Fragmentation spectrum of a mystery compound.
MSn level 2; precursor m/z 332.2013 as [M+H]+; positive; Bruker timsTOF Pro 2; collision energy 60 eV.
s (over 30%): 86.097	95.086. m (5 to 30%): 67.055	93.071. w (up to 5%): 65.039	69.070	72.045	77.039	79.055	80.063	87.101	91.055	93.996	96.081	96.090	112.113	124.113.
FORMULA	C15H29N3O3S
SMILES	CNS(=O)(=O)CC(=O)NCC1(N2CCCCC2)CCCCC1
